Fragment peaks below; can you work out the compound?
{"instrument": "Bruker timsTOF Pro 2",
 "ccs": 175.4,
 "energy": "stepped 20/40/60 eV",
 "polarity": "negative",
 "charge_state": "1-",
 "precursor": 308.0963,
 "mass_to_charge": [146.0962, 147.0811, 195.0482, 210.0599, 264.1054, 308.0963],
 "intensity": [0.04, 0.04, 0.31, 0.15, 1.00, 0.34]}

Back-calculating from [M-H]-, 308.0963 + 1.0073 yields a neutral mass of 309.1036 Da.
Accurate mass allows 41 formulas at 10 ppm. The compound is C15H19NO4S (+0.3 ppm, 7 rings plus double bonds).
Interpreting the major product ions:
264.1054 C14H18NO2S-, loss of carbon dioxide (CO2)
210.0599 C10H12NO2S-, loss of C5H6O2
195.0482 C10H11O2S-, loss of C5H7NO2
Substructures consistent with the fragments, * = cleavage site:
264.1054 *C1CCN(S(=O)(=O)c2ccc3c(c2)CCCC3)C1
210.0599 *N(*)S(=O)(=O)c1ccc2c(c1)CCCC2
195.0482 *S(=O)(=O)c1ccc2c(c1)CCCC2
Annotation: O=C(O)C1CCN(S(=O)(=O)c2ccc3c(c2)CCCC3)C1, C15H19NO4S
